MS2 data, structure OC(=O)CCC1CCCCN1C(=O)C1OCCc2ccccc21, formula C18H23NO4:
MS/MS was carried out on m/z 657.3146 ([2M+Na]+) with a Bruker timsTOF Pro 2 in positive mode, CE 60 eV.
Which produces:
(162.090 20) C10H12NO+, (180.102 2) C10H14NO2+
(201.054 5) C12H9O3+, (310.142 3) C17H21NNaO3+
(340.152 100) C18H23NNaO4+
Collision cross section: 243.2
